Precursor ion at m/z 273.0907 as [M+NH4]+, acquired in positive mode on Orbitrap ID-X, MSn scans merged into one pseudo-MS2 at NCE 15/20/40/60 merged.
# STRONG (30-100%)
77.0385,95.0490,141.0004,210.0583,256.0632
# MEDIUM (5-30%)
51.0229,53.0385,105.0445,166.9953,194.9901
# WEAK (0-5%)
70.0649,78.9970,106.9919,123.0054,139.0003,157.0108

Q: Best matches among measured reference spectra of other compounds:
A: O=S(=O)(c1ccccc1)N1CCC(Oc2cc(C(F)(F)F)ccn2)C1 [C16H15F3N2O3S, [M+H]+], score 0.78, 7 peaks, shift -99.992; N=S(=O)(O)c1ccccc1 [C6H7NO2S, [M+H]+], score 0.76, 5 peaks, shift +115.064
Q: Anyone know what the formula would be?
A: C11H13NO4S
Q: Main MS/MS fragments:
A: 256.0632 C11H14NO4S+; 210.0583 C10H12NO2S+; 141.0004 C6H5O2S+; 77.0385 C6H5+; 51.0229 C4H3+
Q: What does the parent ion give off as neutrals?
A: H3N (ammonia from the adduct) to 256.0632
Q: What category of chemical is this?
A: Organic acids and derivatives / Carboxylic acids and derivatives
Q: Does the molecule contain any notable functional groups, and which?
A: carboxylic acid, sulfonamide, benzene ring, pyrrolidine
Q: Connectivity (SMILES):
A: O=C(O)C1CCCN1S(=O)(=O)c1ccccc1
